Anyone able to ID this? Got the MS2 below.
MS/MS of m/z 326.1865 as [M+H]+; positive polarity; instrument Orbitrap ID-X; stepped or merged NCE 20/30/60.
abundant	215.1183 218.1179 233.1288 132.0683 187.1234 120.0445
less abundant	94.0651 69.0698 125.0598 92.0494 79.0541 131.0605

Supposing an [M+H]+ ion, M works out to 326.1865 - 1.0073 = 325.1792 Da.
Within 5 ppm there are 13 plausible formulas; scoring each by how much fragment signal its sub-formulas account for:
C10H25FN7O2P +0.3 ppm, 87%
C19H23N3O2 +0.6 ppm, 100%
C9H21F2N9O2 +1.8 ppm, 87%
C16H24FN3O3 -2.9 ppm, 81%
Going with C19H23N3O2 here - most fragments fit it, +0.6 ppm off, RDBE 10.
Main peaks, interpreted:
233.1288 C13H17N2O2+, loss of C6H7N
218.1179 C13H16NO2+, loss of C6H8N2
215.1183 C13H15N2O+, loss of C6H9NO
187.1234 C12H15N2+, loss of C7H9NO2
132.0683 C8H8N2+, loss of C11H16NO2
125.0598 C7H9O2+, loss of C12H15N3
120.0445 C7H6NO+, loss of C12H18N2O
94.0651 C6H8N+, loss of C13H16N2O2
69.0698 C5H9+, loss of C14H15N3O2
Substructures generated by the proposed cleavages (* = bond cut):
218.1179 *C(=O)CCCCCC(=O)Nc1ccccc1
125.0598 *C(=O)CCCCCC(*)=O
120.0445 *C(=O)Nc1ccccc1
69.0698 *CCCCC*
Can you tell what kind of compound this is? Benzenoids > Benzene and substituted derivatives > Anilides
Record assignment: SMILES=O=C(CCCCCC(=O)Nc1ccccc1N)Nc1ccccc1; formula=C19H23N3O2
